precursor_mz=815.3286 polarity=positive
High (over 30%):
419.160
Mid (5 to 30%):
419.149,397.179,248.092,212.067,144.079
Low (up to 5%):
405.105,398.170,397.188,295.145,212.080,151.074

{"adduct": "[2M+Na]+", "formula": "C22H24N2O5", "precursor_ion": "C44H48N4NaO10+", "smiles": "COc1cc(CN(CC(=O)O)C(=O)Cc2c[nH]c3cccc(C)c23)cc(OC)c1", "name": "2-{N-[(3,5-dimethoxyphenyl)methyl]-2-(4-methyl-1H-indol-3-yl)acetamido}acetic acid", "instrument": "Bruker timsTOF Pro 2", "collision_energy": "stepped 20/40/60 eV", "ccs": "279.8"}
